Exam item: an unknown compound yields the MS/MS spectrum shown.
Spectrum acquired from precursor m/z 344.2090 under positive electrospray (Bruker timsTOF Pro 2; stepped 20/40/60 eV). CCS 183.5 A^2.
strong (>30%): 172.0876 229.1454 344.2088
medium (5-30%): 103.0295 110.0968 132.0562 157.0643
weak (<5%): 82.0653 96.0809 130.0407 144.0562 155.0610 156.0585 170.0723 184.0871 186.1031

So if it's [M+H]+, the molecule itself is 344.2090 - 1.0073 = 343.2017 Da.
Neutral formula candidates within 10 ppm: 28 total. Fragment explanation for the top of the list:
C9H27FN9O2P +2.3 ppm, 80%
C18H25N5O2 +2.6 ppm, 97%
C15H26F5N3 -8.6 ppm, 60%
C23H25N3 -9.1 ppm, 55%
C18H25N5O2 was retained as the molecular formula: +2.6 ppm, RDBE 9, best fragment agreement.
Product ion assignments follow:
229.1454 C13H17N4+, loss of C5H9NO2
186.1031 C11H12N3+, loss of C7H14N2O2
184.0871 C11H10N3+, loss of C7H16N2O2
172.0876 C10H10N3+, loss of C8H16N2O2
132.0562 C7H6N3+, loss of C11H20N2O2
130.0407 C7H4N3+, loss of C11H22N2O2
110.0968 C7H12N+, loss of C11H14N4O2
103.0295 C6H3N2+, loss of C12H23N3O2
Parts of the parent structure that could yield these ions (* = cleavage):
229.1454 *C(C)N1CCC(CNc2ccc(C#N)cn2)C1
186.1031 *CCC(C*)CNc1ccc(C#N)cn1
184.0871 *CCC(C*)CNc1ccc(C#N)cn1
132.0562 *CNc1ccc(C#N)cn1
Conclusion: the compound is C1CN(C(=O)C(C)N2CCC(CNc3ccc(C#N)cn3)C2)CCO1, formula C18H25N5O2.
